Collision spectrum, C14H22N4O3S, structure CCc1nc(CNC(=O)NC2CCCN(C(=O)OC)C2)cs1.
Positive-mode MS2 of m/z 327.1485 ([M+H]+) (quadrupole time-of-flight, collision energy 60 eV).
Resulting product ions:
70.065	10	C4H8N+
70.995	84
72.990	5
82.065	6	C5H8N+
126.037	100	C6H8NS+
128.033	6	C5H6NO3+
142.086	10	C7H12NO2+
CCS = 170.1
